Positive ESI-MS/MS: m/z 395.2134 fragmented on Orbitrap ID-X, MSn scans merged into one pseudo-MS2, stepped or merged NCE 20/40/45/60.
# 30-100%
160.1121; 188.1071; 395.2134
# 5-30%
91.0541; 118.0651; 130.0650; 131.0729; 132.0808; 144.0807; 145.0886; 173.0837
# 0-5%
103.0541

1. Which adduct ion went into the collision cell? [M+H]+
2. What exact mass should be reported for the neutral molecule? 394.2057
3. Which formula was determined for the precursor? C24H28FN2O2+
4. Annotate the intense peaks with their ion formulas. 188.1071 C12H14NO+, 160.1121 C11H14N+, 145.0886 C10H11N+, 130.0650 C9H8N+, 118.0651 C8H8N+
5. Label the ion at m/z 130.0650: C9H8N+
6. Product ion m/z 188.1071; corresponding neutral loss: C12H14FNO
7. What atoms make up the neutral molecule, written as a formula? C24H27FN2O2
8. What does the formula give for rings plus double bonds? 12
9. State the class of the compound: Carbonyl compounds
10. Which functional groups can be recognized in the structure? lactam; ketone; tertiary amine; benzene ring; piperidine; aryl fluoride
11. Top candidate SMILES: CC1(C)C(=O)N(CCN2CCC(C(=O)c3ccc(F)cc3)CC2)c2ccccc21
